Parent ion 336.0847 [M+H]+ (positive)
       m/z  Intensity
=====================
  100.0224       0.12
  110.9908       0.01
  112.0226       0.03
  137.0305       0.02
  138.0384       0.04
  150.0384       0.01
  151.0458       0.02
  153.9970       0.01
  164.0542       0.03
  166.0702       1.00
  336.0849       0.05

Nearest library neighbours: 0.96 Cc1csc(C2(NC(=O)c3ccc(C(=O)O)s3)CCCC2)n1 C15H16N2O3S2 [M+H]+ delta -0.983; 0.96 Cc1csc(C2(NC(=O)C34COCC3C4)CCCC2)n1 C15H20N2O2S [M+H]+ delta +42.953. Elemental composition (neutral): C15H17N3O2S2. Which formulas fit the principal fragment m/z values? 138.0384 C7H8NS+, 112.0226 C5H6NS+, 100.0224 C4H6NS+. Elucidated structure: Cc1csc(C2(NC(=O)c3ccc(C(N)=O)s3)CCCC2)n1. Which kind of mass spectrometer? Bruker timsTOF Pro 2. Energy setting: stepped 20/40/60 eV. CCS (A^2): 179.3.
